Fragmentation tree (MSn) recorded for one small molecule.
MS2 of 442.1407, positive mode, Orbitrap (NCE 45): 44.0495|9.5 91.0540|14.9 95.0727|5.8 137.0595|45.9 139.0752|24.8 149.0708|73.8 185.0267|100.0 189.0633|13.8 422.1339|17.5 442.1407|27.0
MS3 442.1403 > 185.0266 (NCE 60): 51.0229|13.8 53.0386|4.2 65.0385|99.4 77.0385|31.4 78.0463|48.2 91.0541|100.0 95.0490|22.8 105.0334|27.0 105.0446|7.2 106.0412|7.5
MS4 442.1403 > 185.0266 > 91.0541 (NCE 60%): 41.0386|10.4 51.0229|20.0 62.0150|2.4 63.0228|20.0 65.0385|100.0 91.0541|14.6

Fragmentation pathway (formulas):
C20H23F3N3O3S+ -(C12H14F3N3)-> C8H9O3S+ -(CH2O3S)-> C7H7+
Adduct: [M+H]+
Formula: C20H22F3N3O3S
Smiles: COc1ccc(S(=O)(=O)N2CC3CN(c4ccc(C(F)(F)F)cn4)CC3C2)cc1C
